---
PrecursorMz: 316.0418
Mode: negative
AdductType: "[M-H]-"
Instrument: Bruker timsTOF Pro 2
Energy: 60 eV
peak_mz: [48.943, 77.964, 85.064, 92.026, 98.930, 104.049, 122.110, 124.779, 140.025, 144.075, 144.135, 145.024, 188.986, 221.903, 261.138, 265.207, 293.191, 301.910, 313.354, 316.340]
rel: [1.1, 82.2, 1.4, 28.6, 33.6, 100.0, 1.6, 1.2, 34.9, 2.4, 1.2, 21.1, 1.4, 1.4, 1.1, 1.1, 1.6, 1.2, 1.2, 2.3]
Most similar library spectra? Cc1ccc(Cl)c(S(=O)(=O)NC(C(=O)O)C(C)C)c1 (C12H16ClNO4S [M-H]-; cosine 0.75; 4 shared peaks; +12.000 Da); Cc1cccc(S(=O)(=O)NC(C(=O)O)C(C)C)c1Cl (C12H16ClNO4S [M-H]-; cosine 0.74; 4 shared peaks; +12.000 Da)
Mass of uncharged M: 317.0489
Suggest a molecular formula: C13H16ClNO4S
Major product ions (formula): 77.964 NO2S-
Rings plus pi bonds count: 6
Structure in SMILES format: C1CCN(S(=O)(=O)c2cc(C)ccc2Cl)C1(C)C(=O)O
